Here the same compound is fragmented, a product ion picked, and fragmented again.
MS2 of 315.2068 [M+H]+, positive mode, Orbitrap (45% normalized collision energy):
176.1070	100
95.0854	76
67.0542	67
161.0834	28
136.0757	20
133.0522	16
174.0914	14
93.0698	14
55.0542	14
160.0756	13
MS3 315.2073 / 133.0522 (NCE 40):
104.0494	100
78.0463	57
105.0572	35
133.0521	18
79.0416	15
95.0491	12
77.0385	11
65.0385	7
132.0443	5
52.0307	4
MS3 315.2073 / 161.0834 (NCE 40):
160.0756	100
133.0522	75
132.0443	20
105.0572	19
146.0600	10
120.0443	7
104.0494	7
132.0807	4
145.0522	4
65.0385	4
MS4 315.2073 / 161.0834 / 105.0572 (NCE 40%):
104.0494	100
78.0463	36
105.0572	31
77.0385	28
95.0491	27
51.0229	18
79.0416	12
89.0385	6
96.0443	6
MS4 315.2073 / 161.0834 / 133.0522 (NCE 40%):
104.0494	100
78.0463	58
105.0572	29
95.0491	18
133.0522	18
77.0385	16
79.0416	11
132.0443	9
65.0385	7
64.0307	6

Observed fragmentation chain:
C19H27N2O2+, minus C11H20NO gives C8H7NO+
C19H27N2O2+, minus C9H16NO gives C10H11NO+, minus C3H4O gives C7H7N+
C19H27N2O2+, minus C9H16NO gives C10H11NO+, minus C2H4 gives C8H7NO+
Question: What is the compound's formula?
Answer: C19H26N2O2
Question: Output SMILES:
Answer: COc1ccccc1N1CCC(NC(=O)C(C2CC2)C2CC2)C1
